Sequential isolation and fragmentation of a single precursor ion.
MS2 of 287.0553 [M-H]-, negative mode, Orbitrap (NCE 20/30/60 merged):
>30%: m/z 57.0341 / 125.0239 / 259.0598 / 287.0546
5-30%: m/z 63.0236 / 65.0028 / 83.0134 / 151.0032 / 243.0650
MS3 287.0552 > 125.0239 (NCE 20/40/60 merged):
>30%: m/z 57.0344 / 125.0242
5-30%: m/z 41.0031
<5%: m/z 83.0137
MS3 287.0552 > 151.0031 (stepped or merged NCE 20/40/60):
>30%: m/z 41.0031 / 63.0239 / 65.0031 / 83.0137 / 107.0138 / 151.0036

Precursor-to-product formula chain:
C15H11O6- -(C9H6O3)-> C6H5O3-
C15H11O6- -(C8H8O2)-> C7H3O4-
FORMULA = C15H12O6
SMILES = O=C1c2c(O)cc(O)cc2OC(c2ccc(O)cc2)C1O
NAME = aromadendrin
